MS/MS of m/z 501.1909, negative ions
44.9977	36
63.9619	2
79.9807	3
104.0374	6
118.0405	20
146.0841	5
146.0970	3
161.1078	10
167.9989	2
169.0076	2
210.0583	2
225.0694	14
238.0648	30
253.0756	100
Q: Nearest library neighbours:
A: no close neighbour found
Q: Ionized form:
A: [M+HCOO]-
Q: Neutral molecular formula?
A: C22H28N6O3S
Q: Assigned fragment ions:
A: 253.0756 C10H13N4O2S-; 238.0648 C10H12N3O2S-; 118.0405 C6H4N3-
Q: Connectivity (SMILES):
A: CCC(C)n1nnc2cc(S(=O)(=O)N3CCC(C(=O)NCc4cccnc4)CC3)ccc21
Q: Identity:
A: 1-{[1-(BUTAN-2-YL)-1H-1,2,3-BENZOTRIAZOL-5-YL]SULFONYL}-N-[(PYRIDIN-3-YL)METHYL]PIPERIDINE-4-CARBOXAMIDE
Q: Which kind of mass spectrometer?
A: Orbitrap ID-X
Q: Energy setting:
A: 60% (normalized)
